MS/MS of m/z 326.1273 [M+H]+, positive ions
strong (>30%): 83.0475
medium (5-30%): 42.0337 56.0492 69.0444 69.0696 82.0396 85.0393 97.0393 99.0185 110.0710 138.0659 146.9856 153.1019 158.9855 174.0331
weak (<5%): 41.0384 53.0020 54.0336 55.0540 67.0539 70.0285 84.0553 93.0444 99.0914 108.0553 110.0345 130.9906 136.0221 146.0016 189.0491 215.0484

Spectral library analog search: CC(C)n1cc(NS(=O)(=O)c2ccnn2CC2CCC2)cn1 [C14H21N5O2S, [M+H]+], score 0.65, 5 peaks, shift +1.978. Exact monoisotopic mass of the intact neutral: 325.1209. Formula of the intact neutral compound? C13H19N5O3S. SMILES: CCn1nccc1NS(=O)(=O)c1cnn2c1OCC(C)(C)C2. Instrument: Orbitrap ID-X. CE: NCE 60.
